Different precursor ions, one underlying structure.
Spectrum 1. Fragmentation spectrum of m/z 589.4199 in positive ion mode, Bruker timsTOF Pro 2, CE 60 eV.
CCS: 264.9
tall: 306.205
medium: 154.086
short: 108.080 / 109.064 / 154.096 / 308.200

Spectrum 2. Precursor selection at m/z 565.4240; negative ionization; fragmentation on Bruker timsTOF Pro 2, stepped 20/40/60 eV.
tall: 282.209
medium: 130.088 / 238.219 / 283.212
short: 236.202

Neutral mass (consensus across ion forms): 283.2153 from 589.4199 as [2M+Na]+; 283.2156 from 565.4240 as [2M-H]-
Question: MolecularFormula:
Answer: C16H29NO3
Question: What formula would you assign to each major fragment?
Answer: from the [2M-H]- precursor, 282.209 C16H28NO3-, 238.219 C15H28NO-, 130.088 C6H12NO2-
Question: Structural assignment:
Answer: C(C)(C)C1CCC(C(=O)NC(CC(C)C)C(=O)O)CC1
Question: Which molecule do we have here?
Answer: (2R)-4-methyl-2-{[(1r,4r)-4-(propan-2-yl)cyclohexyl]formamido}pentanoic acid
